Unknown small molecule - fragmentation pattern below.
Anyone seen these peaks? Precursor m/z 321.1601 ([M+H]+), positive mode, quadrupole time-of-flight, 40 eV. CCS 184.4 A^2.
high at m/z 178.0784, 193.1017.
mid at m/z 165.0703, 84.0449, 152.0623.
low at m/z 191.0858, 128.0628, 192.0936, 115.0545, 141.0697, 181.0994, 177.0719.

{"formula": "C20H20N2O2", "smiles": "O=C1CCC(C(=O)N2CC=C(c3cccc4ccccc34)CC2)N1", "name": "5-[4-(naphthalen-1-yl)-1,2,3,6-tetrahydropyridine-1-carbonyl]pyrrolidin-2-one"}
